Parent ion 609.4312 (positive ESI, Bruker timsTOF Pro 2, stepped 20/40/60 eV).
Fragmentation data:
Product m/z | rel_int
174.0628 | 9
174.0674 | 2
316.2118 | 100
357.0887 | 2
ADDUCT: [2M+Na]+
NEUTRAL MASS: 293.2216
FORMULA: C15H27N5O
RDBE: 5
NAME: N-(3-ethyl-1-methyl-1H-pyrazol-5-yl)-3,3,5,5-tetramethylpiperazine-1-carboxamide
SMILES: CCc1cc(NC(=O)N2CC(C)(C)NC(C)(C)C2)n(C)n1
